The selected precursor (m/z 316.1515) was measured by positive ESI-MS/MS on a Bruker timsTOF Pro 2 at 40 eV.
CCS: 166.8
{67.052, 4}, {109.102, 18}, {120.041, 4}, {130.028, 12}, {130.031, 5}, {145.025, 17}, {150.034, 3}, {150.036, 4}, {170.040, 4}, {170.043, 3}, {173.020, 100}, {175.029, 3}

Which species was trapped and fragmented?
[M+H]+
Best-fit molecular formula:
C16H20F3NO2
Identify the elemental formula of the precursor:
C16H21F3NO2+
Major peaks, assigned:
145.025 C7H4F3+, 130.028 C8H4NO+, 109.102 C8H13+
What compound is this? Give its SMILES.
c1ccc(C(=O)NCC2(O)CCCCCC2)c(C(F)(F)F)c1
